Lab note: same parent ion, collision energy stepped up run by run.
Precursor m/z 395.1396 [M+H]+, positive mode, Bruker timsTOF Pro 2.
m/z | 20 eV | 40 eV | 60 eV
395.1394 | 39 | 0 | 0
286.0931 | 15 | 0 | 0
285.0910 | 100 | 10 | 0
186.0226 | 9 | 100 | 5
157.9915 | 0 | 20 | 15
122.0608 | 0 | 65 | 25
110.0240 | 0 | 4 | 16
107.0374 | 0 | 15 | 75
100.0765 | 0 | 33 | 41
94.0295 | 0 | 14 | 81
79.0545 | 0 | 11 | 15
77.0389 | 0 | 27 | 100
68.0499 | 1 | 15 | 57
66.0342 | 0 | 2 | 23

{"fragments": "285.0910 C12H17N2O4S+; 186.0226 C7H8NO3S+; 157.9915 C5H4NO3S+; 122.0608 C7H8NO+; 100.0765 C5H10NO+; 94.0295 C5H4NO+; 68.0499 C4H6N+; 66.0342 C4H4N+", "formula": "C17H22N4O5S", "smiles": "CCOc1ccc(S(=O)(=O)N2CC(OC)CC2c2nc(C3CC3)no2)cn1"}
